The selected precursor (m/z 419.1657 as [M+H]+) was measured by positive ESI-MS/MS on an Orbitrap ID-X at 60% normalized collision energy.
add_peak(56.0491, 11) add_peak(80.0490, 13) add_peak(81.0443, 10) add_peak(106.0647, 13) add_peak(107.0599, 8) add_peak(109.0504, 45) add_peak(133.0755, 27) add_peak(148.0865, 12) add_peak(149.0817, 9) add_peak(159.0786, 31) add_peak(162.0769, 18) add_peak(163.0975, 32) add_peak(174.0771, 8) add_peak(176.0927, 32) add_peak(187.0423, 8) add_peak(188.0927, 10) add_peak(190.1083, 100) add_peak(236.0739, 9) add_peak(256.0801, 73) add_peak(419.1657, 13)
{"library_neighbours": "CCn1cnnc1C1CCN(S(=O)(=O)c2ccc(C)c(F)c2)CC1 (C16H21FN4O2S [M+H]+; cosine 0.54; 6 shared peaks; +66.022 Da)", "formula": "C17H17F3N10", "smiles": "Cc1nc2ncnn2c(N2CCN(c3ccc4nnc(C(F)(F)F)n4n3)CC2)c1C"}
